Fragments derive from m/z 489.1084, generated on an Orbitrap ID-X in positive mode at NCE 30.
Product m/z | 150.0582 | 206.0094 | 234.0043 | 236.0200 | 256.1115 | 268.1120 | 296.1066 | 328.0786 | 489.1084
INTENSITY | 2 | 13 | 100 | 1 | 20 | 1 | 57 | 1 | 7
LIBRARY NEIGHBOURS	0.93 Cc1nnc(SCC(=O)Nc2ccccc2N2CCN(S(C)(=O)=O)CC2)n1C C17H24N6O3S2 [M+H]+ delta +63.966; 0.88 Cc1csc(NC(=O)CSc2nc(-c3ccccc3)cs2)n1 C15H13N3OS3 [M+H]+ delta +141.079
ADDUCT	[M+H]+
FORMULA	C22H24N4O3S3
SMILES	CS(=O)(=O)N1CCN(c2ccccc2NC(=O)CSc2nc(-c3ccccc3)cs2)CC1
